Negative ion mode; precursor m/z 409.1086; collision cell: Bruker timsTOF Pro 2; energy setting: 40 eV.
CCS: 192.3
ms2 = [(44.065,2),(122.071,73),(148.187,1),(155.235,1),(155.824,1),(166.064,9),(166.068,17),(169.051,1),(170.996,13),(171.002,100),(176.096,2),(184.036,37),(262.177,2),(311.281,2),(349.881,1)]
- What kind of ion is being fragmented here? [M+HCOO]-
- What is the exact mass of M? 364.1102
- Best-fit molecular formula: C17H18ClFN4O2
- Sum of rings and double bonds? 10
- Any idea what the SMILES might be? O=C(Cn1cc(C2CC2)nn1)N1CCOC(c2ccc(F)c(Cl)c2)C1
- What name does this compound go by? 1-[2-(3-chloro-4-fluorophenyl)morpholin-4-yl]-2-(4-cyclopropyl-1H-1,2,3-triazol-1-yl)ethan-1-one
